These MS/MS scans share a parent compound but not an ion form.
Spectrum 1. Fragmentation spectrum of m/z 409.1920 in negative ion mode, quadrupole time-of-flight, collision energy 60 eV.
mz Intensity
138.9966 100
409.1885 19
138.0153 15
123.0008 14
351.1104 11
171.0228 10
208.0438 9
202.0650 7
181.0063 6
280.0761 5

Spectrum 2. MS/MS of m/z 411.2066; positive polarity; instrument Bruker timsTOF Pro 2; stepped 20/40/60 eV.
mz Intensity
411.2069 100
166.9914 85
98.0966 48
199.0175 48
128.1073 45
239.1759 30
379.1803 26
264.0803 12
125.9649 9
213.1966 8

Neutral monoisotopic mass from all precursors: 410.1993 from 409.1920 as [M-H]-, 410.1993 from 411.2066 as [M+H]+.
Which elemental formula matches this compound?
C19H30N4O4S
Assign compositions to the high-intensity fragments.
from the [M+H]+ precursor, 239.1759 C13H23N2O2+, 199.0175 C7H7N2O3S+, 166.9914 C6H3N2O2S+, 128.1073 C7H14NO+, 98.0966 C6H12N+
Which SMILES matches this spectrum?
c1(NC(=O)N2CCC(CN3CC(C)OC(C)C3)CC2)snc(C)c1C(=O)OC
